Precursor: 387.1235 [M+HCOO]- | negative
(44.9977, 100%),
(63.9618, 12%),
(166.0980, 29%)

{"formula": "C15H22N2O5S", "smiles": "COc1ccccc1S(=O)(=O)N1CC(O)C(N2CCOCC2)C1", "instrument": "Orbitrap ID-X", "collision_energy": "60% (normalized)"}
